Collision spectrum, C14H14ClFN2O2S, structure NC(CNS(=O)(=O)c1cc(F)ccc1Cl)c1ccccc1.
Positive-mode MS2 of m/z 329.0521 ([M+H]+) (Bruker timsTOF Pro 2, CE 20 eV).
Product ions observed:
Small, 0-5%: 329.049
Medium, 5-30%: 134.060 192.953 [C6H3ClFO2S+]
Large, 30-100%: 118.065 [C8H8N+] 119.073 [C8H9N+] 312.026 [C14H12ClFNO2S+]
